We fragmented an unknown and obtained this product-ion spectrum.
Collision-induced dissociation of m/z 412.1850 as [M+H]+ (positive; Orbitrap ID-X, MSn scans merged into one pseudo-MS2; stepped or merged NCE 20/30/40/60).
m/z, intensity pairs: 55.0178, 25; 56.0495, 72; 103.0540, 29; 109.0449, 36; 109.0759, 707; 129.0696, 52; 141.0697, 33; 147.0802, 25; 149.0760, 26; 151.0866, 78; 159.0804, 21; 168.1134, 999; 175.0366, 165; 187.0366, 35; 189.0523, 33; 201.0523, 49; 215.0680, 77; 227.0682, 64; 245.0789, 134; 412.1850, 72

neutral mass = 411.1770
precursor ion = C20H25F3N3O3+
fragments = 245.0789 C12H12F3O2+; 227.0682 C12H10F3O+; 215.0680 C11H10F3O+; 175.0366 C8H6F3O+; 168.1134 C8H14N3O+; 151.0866 C8H11N2O+; 109.0759 C6H9N2+; 56.0495 C3H6N+
formula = C20H24F3N3O3
rdbe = 9
groups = amide, benzene ring, pyrazole, trifluoromethyl
smiles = Cc1c(CCC(=O)NC2(c3cccc(OC(F)(F)F)c3)CCOCC2)cnn1C
